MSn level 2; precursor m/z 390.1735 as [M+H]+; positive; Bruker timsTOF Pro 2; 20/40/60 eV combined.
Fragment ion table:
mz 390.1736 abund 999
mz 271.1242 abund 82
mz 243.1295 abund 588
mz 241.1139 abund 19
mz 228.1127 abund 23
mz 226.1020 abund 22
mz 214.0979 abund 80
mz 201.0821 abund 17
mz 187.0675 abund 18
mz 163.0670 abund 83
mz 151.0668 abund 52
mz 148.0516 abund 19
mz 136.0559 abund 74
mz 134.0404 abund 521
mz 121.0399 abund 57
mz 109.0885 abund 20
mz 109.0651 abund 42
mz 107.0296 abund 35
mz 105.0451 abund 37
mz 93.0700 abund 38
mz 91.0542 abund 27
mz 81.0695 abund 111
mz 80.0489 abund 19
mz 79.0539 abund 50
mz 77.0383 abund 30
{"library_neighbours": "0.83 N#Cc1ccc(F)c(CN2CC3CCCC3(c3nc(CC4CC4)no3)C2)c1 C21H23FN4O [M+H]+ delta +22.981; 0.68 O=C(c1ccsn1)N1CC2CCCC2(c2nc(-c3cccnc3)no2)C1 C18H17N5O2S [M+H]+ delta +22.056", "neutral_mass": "389.1652", "candidate_formulas": "C11H25F2N7O4S (+1.4 ppm), C22H20FN5O (+2.7 ppm), C16H27F4NO3S (+3.7 ppm); 87 CHNOPSFCl formulas within 10 ppm", "formula": "C22H20FN5O", "smiles": "N#Cc1ccc(F)cc1CN1CC2CCCC2(c2nc(-c3cccnc3)no2)C1"}
